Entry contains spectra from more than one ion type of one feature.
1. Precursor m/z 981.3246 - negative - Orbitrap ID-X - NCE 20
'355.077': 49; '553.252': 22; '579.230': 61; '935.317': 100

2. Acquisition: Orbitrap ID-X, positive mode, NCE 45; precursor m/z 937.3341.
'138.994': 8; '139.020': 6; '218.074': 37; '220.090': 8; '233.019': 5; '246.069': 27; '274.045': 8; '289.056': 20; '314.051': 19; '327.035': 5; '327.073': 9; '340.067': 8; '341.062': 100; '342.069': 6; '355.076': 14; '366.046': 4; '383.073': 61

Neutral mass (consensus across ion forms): 936.3264 from 981.3246 as [M+HCOO]-; 936.3268 from 937.3341 as [M+H]+
Chemical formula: C48H54Cl2N10O2S2. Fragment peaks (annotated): from the [M+HCOO]- precursor, 935.317 C48H53Cl2N10O2S2-, 553.252 C29H38ClN6OS-. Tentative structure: Cc1sc2c(c1C)C(c1ccc(Cl)cc1)=NC(CC(=O)NCCCCCCCCCCNC(=O)CC1N=C(c3ccc(Cl)cc3)c3c(sc(C)c3C)-n3c(C)nnc31)c1nnc(C)n1-2.
